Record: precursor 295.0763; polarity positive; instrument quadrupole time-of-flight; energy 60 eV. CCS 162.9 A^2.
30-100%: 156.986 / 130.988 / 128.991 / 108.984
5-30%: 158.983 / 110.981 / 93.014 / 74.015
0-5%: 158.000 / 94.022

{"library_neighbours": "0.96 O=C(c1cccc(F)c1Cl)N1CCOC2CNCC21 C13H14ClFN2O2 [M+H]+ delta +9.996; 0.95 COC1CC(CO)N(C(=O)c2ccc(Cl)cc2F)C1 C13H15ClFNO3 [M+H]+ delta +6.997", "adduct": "[M+H]+", "candidate_formulas": "C9H13F2N4O3P (-1.1 ppm), C13H12ClFN4O (+2.2 ppm), C8H17F3N2O2S2 (+2.3 ppm), C13H11F5O2 (+3.8 ppm), C8H15ClN6O2S (+8.3 ppm); 56 CHNOPSFCl formulas within 10 ppm", "formula": "C13H12ClFN4O", "fragments": "156.986 C7H3ClFO+, 128.991 C6H3ClF+, 108.984 C6H2Cl+, 94.022 C6H3F+, 93.014 C6H2F+", "rdbe": "9", "smiles": "n12c(nnc1NC(=O)c1c(F)cccc1Cl)CCCC2"}
